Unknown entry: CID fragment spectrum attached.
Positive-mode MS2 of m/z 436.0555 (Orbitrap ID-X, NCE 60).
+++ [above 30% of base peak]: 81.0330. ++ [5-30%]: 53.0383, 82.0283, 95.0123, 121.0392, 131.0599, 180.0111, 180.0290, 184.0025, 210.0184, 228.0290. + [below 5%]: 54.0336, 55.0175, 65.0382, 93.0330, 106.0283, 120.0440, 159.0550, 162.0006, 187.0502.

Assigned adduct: [M+H]+. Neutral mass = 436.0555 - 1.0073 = 435.0482 Da.
Of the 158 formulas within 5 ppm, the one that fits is C19H12F3N3O4S (-4.2 ppm, RDBE 14).
Assigned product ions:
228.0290 C10H8F2NOS+, loss of C9H5FN2O3
210.0184 C10H6F2NS+, loss of C9H7FN2O4
187.0502 C10H7N2O2+, loss of C9H6F3NO2S
184.0025 C8H4F2NS+, loss of C11H9FN2O4
121.0392 C6H5N2O+, loss of C13H8F3NO3S
106.0283 C6H4NO+, loss of C13H9F3N2O3S
82.0283 C4H4NO+, loss of C15H9F3N2O3S
55.0175 C3H3O+, loss of C16H10F3N3O3S
54.0336 C3H4N+, loss of C16H9F3N2O4S
Annotated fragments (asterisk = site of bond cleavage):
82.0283 *C(=O)N1CC(*)C1
54.0336 *C1CN(*)C1
Pretty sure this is c1coc(-c2cc(C(=O)N3CC(Oc4nc5c(C(F)(F)F)cccc5s4)C3)no2)c1 - formula checks out as C19H12F3N3O4S.
